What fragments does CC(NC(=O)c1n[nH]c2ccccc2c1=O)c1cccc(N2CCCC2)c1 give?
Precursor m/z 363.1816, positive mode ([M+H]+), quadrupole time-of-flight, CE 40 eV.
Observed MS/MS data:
132.0813 54 C9H10N+
145.0403 72 C8H5N2O+
172.1128 106 C12H14N+
173.0353 177 C9H5N2O2+
174.1286 999 C12H16N+
190.0617 26 C9H8N3O2+
